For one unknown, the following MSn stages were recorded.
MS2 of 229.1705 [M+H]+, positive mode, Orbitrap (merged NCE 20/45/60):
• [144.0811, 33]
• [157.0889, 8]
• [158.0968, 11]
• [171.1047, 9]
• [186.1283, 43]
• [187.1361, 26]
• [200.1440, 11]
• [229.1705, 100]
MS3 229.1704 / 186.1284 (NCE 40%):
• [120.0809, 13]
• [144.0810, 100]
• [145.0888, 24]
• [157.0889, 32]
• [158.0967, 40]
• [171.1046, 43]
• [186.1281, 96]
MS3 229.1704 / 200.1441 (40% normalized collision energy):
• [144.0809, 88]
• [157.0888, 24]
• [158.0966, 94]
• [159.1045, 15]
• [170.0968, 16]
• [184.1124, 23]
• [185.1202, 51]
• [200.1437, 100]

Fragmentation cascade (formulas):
C15H21N2+, minus C2H5N gives C13H16N+
C15H21N2+, minus CH3N gives C14H18N+
1. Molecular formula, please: C15H20N2
2. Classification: 1,4-benzodiazepines
3. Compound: Vabicaserin
4. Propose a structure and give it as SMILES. c1cc2c3c(c1)C1CCCC1CN3CCNC2
